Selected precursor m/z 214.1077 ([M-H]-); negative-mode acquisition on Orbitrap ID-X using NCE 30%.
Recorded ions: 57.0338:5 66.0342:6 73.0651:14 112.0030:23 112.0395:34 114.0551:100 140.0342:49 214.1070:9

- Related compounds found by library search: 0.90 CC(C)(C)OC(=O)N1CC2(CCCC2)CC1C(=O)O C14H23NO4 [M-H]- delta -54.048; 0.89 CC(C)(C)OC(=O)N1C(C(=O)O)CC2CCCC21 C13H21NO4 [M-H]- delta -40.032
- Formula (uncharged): C10H17NO4
- What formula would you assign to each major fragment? 140.0342 C6H6NO3-, 114.0551 C5H8NO2-, 112.0395 C5H6NO2-
- Suggested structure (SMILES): CC(C)(C)OC(=O)N1CCCC1C(=O)O
- Compound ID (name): N-Boc-D-proline
